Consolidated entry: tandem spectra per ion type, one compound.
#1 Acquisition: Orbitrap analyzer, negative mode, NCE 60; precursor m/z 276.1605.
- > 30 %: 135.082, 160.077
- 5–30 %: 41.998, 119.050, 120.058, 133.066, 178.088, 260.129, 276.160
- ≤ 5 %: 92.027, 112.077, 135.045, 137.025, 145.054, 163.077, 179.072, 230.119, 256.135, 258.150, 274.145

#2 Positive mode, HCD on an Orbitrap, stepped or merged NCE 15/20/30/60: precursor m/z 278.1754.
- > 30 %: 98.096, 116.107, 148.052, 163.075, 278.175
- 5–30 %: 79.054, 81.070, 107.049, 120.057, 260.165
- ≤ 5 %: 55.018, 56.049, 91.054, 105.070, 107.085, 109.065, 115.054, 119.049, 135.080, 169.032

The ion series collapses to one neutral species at 277.1678 from 276.1605 as [M-H]-; 277.1681 from 278.1754 as [M+H]+.
{"formula": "C16H23NO3", "fragments": "from the [M+H]+ precursor, 163.075 C10H11O2+, 148.052 C9H8O2+, 116.107 C6H14NO+, 98.096 C6H12N+, 81.070 C6H9+", "smiles": "CC(C)c1ccc(C(=O)NC2CCCCC2O)c(O)c1"}
